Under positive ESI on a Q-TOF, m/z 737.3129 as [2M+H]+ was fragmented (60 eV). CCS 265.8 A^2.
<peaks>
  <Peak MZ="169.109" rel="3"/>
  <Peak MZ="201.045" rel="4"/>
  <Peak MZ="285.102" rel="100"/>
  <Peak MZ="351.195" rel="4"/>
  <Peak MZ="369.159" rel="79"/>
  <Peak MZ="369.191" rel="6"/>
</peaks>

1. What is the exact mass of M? 368.1518
2. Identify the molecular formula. C16H24N4O4S
3. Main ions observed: 369.159 C16H25N4O4S+
4. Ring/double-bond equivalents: 7
5. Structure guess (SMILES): O=C1C(Sc2n[nH]c(=O)n2CC2CCCO2)CCN1C1CCOCC1
